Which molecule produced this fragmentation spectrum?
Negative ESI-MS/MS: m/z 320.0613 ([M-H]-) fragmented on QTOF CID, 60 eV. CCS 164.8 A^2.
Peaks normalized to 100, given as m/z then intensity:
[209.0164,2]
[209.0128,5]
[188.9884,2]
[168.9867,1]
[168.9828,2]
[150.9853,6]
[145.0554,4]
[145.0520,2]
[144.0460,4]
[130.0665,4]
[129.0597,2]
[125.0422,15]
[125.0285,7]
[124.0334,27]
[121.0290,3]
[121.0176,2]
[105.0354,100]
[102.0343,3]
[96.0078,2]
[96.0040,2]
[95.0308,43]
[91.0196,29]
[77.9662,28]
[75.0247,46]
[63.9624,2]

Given [M-H]-, one obtains M = 320.0613 + 1.0073 = 321.0686 Da.
Accurate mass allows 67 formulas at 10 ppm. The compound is C12H16FNO6S (+1.1 ppm, 5 rings plus double bonds).
Annotated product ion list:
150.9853 C7H3O2S-, loss of C5H12FNO4
124.0334 C7H5FO-, loss of C5H10NO5S
95.0308 C6H4F-, loss of C6H11NO6S
77.9662 NO2S-, loss of C12H15FO4
Structural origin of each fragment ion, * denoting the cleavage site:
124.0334 *c1cccc(OC)c1F
95.0308 *c1cccc(*)c1F
77.9662 *NS(*)(=O)=O
Structure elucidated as COCC(C)(NS(=O)(=O)c1cccc(OC)c1F)C(=O)O; its formula is C12H16FNO6S.
